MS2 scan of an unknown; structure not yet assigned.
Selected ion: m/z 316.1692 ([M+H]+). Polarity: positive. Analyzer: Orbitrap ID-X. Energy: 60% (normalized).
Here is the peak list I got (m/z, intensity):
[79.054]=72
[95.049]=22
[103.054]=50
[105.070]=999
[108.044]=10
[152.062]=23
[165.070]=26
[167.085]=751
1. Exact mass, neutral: 315.1623
2. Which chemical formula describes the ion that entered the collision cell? C22H22NO+
3. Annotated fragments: 167.085 C13H11+, 105.070 C8H9+, 103.054 C8H7+, 79.054 C6H7+
4. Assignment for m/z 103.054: C8H7+
5. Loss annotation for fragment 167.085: C9H11NO
6. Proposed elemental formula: C22H21NO
7. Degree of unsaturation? 13
8. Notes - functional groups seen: amide; benzene ring
9. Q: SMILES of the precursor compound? c1ccc(C(C)NC(=O)Cc2ccc(-c3ccccc3)cc2)cc1
10. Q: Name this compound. 2-(biphenyl-4-yl)-N-(1-phenylethyl)acetamide
